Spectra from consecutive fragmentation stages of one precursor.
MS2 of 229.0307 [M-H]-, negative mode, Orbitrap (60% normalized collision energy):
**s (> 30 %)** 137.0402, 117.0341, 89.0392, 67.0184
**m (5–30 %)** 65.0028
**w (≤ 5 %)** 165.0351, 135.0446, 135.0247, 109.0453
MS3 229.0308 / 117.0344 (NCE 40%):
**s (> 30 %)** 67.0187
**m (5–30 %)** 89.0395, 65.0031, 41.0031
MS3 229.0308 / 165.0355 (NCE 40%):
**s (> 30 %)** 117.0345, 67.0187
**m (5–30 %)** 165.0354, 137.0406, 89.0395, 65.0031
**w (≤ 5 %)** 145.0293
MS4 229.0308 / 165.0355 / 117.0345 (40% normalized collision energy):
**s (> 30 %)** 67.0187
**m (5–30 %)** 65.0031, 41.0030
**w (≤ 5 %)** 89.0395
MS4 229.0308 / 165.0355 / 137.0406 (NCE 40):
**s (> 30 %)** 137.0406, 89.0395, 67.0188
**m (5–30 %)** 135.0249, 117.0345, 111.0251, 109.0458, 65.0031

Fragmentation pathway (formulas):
C10H7F2O4-, minus C2H2F2O3 gives C8H5O-
C10H7F2O4-, minus CHFO2 gives C9H6FO2-, minus CHFO gives C8H5O-
C10H7F2O4-, minus CHFO2 gives C9H6FO2-, minus CO gives C8H6FO-
1. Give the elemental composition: C10H8F2O4
2. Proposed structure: O=C(O)C1Cc2ccc(OC(F)F)cc2O1
